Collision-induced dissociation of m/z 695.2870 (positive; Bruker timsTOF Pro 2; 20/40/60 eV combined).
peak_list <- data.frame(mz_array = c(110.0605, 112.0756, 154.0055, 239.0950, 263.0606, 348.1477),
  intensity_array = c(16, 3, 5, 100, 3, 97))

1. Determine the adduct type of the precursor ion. [2M+H]+
2. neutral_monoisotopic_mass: 347.1401
3. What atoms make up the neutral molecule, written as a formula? C18H22ClN3O2
4. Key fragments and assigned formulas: 348.1477 C18H23ClN3O2+; 239.0950 C12H16ClN2O+; 154.0055 C7H5ClNO+; 110.0605 C6H8NO+
5. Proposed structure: Cc1nc(CNc2ccc(C(=O)N3CCCCC3)c(Cl)c2)oc1C
6. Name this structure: 3-chloro-N-[(4,5-dimethyl-1,3-oxazol-2-yl)methyl]-4-(piperidine-1-carbonyl)aniline
